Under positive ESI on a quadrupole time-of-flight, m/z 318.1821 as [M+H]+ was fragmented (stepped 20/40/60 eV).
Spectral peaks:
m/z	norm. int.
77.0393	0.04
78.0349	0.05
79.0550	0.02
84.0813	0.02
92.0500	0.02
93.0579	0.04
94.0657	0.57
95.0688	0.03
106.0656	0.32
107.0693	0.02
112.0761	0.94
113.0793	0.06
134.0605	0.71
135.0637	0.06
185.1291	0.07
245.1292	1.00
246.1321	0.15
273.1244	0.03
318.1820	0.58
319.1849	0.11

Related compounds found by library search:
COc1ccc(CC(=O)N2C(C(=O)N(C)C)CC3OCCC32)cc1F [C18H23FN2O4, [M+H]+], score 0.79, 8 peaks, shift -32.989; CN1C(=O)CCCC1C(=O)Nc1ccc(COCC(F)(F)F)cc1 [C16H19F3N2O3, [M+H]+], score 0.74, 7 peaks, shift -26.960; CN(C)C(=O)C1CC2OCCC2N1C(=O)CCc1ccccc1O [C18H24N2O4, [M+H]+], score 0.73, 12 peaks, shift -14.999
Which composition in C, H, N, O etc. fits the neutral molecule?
C17H23N3O3
Structure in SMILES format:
CN(C)C(=O)C1CC2OCCC2N1C(=O)CCc1cccnc1
What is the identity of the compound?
(3aS,6aS)-N,N-dimethyl-4-[3-(pyridin-3-yl)propanoyl]-hexahydro-2H-furo[3,2-b]pyrrole-5-carboxamide
